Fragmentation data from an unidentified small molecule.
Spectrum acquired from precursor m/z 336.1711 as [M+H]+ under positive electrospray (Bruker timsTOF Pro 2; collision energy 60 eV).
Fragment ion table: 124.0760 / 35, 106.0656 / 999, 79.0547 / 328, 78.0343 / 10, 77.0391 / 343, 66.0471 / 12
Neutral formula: C20H21N3O2. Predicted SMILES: CCc1ccnc(C(=O)N2CCC(Oc3cccc(C#N)c3)CC2)c1.
